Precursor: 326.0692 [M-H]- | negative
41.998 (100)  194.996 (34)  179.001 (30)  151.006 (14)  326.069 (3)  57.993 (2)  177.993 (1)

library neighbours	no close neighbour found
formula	C17H14ClN3O2
smiles	Cc1ccc(-c2nonc2NC(=O)c2cccc(Cl)c2)cc1C
instrument	Orbitrap ID-X
collision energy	NCE 30%
